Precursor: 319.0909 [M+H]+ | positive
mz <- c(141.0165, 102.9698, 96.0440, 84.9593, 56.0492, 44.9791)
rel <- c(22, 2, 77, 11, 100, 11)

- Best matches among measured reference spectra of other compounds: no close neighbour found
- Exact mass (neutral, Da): 318.0838
- Formula: C16H15FN2O2S
- Peak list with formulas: 141.0165 C7H6FS+; 96.0440 C5H6NO+; 56.0492 C3H6N+; 44.9791 CHS+
- Functional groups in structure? amide, thioether, benzene ring, pyridine, aryl fluoride
- SMILES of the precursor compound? O=C(CSc1ccc(F)cc1)N1CC(Oc2ccncc2)C1
- Instrument: Orbitrap ID-X
- CE: 60% (normalized)
